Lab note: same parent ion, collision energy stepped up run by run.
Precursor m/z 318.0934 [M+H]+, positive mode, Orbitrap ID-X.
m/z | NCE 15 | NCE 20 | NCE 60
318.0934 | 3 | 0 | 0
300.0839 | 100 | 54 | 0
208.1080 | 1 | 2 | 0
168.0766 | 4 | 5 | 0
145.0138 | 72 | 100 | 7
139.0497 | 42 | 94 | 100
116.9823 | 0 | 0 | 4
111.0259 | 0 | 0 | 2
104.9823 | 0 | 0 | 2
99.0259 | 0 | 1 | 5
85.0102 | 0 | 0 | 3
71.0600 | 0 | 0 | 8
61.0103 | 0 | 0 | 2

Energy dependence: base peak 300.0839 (C12H18N3O2S2+) at low CE -> 139.0497 (C6H7N2O2+) at high CE.
fragments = 300.0839 C12H18N3O2S2+, 145.0138 C6H9S2+, 139.0497 C6H7N2O2+
formula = C12H19N3O3S2
smiles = COc1nn(C)cc1C(=O)NCC1(O)CSCCSC1
